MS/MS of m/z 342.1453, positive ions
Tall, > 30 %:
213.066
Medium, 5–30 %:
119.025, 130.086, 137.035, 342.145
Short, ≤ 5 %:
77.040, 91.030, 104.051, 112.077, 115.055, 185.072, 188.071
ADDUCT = [M+H]+
FORMULA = C18H19N3O4
DIAGNOSTIC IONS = 77.040 = phenyl
SMILES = O=C(O)C1CCN(C(=O)Nc2ccnc(Oc3ccccc3)c2)CC1
NAME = 1-[(2-phenoxypyridin-4-yl)carbamoyl]piperidine-4-carboxylic acid
INSTRUMENT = Bruker timsTOF Pro 2
COLLISION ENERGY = stepped 20/40/60 eV
CCS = 186.5
